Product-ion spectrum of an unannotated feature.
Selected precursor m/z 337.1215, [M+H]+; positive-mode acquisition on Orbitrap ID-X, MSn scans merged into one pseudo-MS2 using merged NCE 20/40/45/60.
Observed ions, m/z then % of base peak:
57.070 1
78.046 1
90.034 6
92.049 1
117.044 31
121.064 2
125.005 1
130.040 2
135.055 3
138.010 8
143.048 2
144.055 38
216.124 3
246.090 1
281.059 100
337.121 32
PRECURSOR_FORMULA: C19H18ClN4+
Formula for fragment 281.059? C15H10ClN4+
List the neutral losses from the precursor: C4H8 (butene) to 281.059
Give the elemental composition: C19H17ClN4
Structure, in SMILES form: CC(C)Cn1c(-c2cccc(Cl)c2)nc2nc3ccccc3nc21
